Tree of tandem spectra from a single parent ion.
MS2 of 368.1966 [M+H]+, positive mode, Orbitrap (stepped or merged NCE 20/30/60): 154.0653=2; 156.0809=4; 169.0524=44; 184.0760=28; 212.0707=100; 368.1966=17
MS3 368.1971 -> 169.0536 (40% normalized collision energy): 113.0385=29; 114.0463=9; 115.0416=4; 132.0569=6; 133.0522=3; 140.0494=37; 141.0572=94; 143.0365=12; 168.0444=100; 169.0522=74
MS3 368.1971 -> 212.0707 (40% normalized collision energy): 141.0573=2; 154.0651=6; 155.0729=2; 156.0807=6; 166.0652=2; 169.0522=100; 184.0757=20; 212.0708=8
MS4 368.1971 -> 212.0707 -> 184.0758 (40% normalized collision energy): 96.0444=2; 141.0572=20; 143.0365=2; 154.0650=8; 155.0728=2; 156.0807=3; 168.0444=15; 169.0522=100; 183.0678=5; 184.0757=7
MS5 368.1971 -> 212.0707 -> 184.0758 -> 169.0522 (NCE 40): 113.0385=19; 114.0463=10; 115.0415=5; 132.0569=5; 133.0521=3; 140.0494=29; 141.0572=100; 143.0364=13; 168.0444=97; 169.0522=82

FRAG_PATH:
C21H26N3O3+ -(C8H16N2O)-> C13H10NO2+ -(CO)-> C12H10NO+ -(CH3)-> C11H7NO+
- What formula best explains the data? C21H25N3O3
- Best-matching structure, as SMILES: COc1ccc(C(=O)N2CCC(N(C)C(C)=O)CC2)cc1-c1ccccn1
